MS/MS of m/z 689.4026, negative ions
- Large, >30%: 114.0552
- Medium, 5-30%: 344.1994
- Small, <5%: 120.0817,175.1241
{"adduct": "[2M-H]-", "formula": "C19H27N3O3", "fragments": "344.1994 C19H26N3O3-; 114.0552 C5H8NO2-", "smiles": "Cc1cccc(N2CCN(CCC(=O)N3CCCC3C(=O)O)CC2)c1", "instrument": "Bruker timsTOF Pro 2", "collision_energy": "60 eV", "ccs": "258.4"}
